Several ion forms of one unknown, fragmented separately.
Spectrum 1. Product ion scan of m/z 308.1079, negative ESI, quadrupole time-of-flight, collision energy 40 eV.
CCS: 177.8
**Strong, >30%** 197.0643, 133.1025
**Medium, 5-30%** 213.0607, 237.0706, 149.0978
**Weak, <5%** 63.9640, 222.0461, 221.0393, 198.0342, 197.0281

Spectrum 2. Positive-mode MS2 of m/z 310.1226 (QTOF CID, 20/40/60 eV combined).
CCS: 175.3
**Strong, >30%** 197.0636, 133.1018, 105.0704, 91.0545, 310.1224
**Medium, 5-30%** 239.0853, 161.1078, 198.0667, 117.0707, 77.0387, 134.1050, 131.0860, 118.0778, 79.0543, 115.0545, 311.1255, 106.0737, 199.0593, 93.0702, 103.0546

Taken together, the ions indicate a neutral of 309.1152 from 308.1079 as [M-H]-; 309.1153 from 310.1226 as [M+H]+.
{"formula": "C14H19N3O3S", "fragments": "from the [M-H]- precursor, 197.0643 C10H13O2S-; 133.1025 C10H13-; 63.9640 O2S-", "smiles": "CCc1nonc1NS(=O)(=O)c1ccc(C(C)(C)C)cc1", "name": "4-tert-butyl-N-(4-ethyl-1,2,5-oxadiazol-3-yl)benzene-1-sulfonamide"}
